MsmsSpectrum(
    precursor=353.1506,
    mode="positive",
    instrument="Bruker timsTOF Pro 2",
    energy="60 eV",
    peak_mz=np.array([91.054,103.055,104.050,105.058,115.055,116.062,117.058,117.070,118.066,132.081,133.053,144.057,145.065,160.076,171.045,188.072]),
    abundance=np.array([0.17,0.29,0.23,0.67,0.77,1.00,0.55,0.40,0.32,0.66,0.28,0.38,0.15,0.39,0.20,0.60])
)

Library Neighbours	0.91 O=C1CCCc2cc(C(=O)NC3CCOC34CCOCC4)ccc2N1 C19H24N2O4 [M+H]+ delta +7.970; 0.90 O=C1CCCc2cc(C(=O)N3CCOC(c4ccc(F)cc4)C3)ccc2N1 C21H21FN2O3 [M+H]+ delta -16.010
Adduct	[M+H]+
Formula	C20H20N2O4
Groups	carboxylic acid, amide, lactam, benzene ring
Name	2-[(2-oxo-2,3,4,5-tetrahydro-1H-1-benzazepin-7-yl)formamido]-2-phenylpropanoic acid
Smiles	CC(NC(=O)c1ccc2c(c1)CCCC(=O)N2)(C(=O)O)c1ccccc1
